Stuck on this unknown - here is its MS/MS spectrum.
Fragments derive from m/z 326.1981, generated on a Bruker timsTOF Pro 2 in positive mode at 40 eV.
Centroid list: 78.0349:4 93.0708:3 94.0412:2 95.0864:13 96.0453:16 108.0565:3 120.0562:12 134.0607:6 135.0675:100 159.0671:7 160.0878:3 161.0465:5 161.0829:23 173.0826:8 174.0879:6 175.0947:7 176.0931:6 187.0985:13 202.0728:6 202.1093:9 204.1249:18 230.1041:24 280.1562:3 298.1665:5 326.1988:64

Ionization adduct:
[M+H]+
So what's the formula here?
C18H23N5O
What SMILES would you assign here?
O=C(C(C1CC1)C1CC1)N1CCC(Nc2ccc3nccn3n2)C1
Name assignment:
2,2-dicyclopropyl-1-[3-({imidazo[1,2-b]pyridazin-6-yl}amino)pyrrolidin-1-yl]ethan-1-one
